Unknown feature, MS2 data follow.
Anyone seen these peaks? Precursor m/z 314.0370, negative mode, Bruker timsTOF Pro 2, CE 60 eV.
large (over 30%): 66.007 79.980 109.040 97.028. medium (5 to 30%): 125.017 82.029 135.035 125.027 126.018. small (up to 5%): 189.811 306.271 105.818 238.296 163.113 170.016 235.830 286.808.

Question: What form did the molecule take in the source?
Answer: [M-H]-
Question: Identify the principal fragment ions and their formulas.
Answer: 125.017 C7H6Cl-, 82.029 C4H4NO-, 79.980 H2NO2S-
Question: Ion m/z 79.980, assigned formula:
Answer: H2NO2S-
Question: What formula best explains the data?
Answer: C12H14ClN3O3S
Question: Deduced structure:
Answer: Cc1onc(N)c1S(=O)(=O)NCCc1cccc(Cl)c1
